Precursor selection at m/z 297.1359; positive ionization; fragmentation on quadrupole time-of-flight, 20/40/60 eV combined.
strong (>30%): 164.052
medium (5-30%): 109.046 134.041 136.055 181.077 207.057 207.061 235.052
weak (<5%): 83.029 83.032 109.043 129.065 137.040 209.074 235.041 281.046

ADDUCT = [M+H]+
CANDIDATE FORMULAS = C13H17FN4O3 (+0.5 ppm), C12H24O6S (-2.5 ppm), C12H21FO7 (+5.0 ppm); 30 CHNOPSFCl formulas within 10 ppm
FORMULA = C13H17FN4O3
FRAGMENTS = 235.052 C11H8FN2O3+; 207.057 C10H8FN2O2+; 181.077 C9H10FN2O+; 164.052 C9H7FNO+; 136.055 C8H7FN+; 134.041 C8H5FN+; 109.046 C7H6F+
DIAGNOSTIC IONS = 109.046 = fluorobenzyl
GROUPS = amide; imide; aniline nitrogen; urea; benzene ring; aryl fluoride
NAME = 3-({2-[(ethylcarbamoyl)amino]-2-oxoethyl}amino)-5-fluoro-4-methylbenzamide
SMILES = CCNC(=O)NC(=O)CNc1cc(C(N)=O)cc(F)c1C
